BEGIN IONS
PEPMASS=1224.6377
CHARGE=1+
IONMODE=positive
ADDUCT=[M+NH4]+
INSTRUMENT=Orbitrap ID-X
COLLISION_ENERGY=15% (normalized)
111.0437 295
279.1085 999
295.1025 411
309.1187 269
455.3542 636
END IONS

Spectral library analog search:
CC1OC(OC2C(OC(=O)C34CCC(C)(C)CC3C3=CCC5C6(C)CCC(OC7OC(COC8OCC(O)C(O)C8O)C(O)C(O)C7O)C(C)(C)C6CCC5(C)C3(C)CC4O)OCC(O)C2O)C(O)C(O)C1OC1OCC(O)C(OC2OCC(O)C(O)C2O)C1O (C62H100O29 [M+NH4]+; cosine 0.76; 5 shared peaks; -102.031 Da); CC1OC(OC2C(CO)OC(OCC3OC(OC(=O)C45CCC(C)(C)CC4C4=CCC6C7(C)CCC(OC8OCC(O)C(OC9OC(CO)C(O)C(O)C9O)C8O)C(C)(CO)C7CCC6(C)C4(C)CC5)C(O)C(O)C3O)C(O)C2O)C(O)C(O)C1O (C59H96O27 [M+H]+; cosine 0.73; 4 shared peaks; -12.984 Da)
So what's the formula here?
C58H94O26
Which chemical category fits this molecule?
Prenol lipids / Triterpenoids
Q: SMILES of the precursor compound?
CC(C)=CC1CC(C)(O)C2C3CCC4C5(C)CCC(OC6OCC(O)C(OC7OC(COC8OC(CO)C(O)C(O)C8O)C(O)C(O)C7OC7OCC(O)C(O)C7O)C6OC6OC(C)C(O)C(O)C6O)C(C)(C)C5CCC4(C)C34COC2(C4)O1
Identified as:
Jujuboside A
Taxonomic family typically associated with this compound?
Rhamnaceae
